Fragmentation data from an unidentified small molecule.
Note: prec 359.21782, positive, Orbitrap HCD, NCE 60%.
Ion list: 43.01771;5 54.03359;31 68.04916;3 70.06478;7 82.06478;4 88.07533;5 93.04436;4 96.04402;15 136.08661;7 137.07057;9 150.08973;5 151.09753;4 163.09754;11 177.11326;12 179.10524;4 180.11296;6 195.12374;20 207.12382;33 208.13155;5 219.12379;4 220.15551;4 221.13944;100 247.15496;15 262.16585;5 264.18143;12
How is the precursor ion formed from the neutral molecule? [M+H]+. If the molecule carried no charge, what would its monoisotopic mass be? 358.2117. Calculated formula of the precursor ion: C18H27N6O2+. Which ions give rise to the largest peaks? 247.15496 C13H19N4O+, 221.13944 C11H17N4O+, 207.12382 C10H15N4O+, 195.12374 C9H15N4O+, 54.03359 C3H4N+. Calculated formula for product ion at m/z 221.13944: C11H17N4O+. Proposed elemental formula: C18H26N6O2. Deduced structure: Cc1nc(N2CCOCC2)cc(N2CCN(Cc3cnoc3C)CC2)n1.
